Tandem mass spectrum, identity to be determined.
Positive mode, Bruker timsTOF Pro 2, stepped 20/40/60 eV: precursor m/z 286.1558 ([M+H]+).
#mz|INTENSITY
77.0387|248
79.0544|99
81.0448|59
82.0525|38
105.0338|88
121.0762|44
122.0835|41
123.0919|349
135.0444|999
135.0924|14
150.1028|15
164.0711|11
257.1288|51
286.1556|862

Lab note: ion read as [M+H]+, so M = 286.1558 - 1.0073 = 285.1485 Da.
Formula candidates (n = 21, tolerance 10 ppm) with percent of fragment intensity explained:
C13H20FN3O3 -1.2 ppm, 95%
C16H19N3O2 +2.8 ppm, 97%
C13H23N3O2S -9.0 ppm, 95%
Formula C16H19N3O2 matches the most product ion signal (+2.8 ppm, 9 rings plus double bonds).
Key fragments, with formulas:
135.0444 C8H7O2+, loss of C8H13N3
123.0919 C7H11N2+, loss of C9H9NO2
105.0338 C7H5O+, loss of C9H15N3O
79.0544 C6H7+, loss of C10H13N3O2
77.0387 C6H5+, loss of C10H15N3O2; phenyl
Spectrum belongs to [(1,3-dioxaindan-4-yl)methyl]({5H,6H,7H,8H-imidazo[1,2-a]pyridin-8-yl}methyl)amine (C16H19N3O2); structure given as c1cc(CNCC2CCCn3ccnc32)c2c(c1)OCO2.
